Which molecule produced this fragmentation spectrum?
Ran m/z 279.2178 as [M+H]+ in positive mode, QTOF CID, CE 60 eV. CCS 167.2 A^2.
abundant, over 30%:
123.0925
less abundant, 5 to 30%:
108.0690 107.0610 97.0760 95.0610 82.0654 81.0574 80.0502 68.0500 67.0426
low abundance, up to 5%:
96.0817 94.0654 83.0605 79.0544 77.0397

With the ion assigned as [M+H]+, the free molecule has mass 279.2178 - 1.0073 = 278.2105.
Tolerance 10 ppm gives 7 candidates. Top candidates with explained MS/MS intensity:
C15H26N4O -0.5 ppm, 100%
C12H27FN4O2 -4.6 ppm, 4%
C8H23FN10 +5.0 ppm, 28%
C13H31N2O2P -6.4 ppm, 7%
Note: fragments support C15H26N4O best. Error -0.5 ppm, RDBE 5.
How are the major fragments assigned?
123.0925 C7H11N2+, loss of C8H16N2O
108.0690 C6H8N2+, loss of C9H19N2O
95.0610 C5H7N2+, loss of C10H20N2O
82.0654 C5H8N+, loss of C10H19N3O
68.0500 C4H6N+, loss of C11H21N3O
Identified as 2-{1-[(3-ethyl-1-methyl-1H-pyrazol-4-yl)methyl]azepan-4-yl}acetamide (C15H26N4O); SMILES: CCc1nn(C)cc1CN1CCCC(CC(N)=O)CC1
